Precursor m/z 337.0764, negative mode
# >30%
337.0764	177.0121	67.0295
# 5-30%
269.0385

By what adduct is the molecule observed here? [M-H]-. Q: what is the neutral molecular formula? C17H14N4O2S. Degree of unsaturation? 13. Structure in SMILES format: O=C(NCC(c1ccco1)n1cccn1)c1ccc2ncsc2c1. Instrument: Orbitrap ID-X. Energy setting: NCE 20.
